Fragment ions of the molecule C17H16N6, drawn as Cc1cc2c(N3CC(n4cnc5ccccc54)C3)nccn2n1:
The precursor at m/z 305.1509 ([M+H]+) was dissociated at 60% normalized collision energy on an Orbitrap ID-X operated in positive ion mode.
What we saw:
	80.049 : 18
	92.049 : 11
	105.045 : 14
	119.060 : 36 C7H7N2+
	120.056 : 32 C6H6N3+
	132.056 : 16 C7H6N3+
	145.076 : 26 C9H9N2+
	146.071 : 40 C8H8N3+
	150.066 : 100
	160.087 : 17 C9H10N3+
	161.082 : 30 C8H9N4+
	187.098 : 25 C10H11N4+
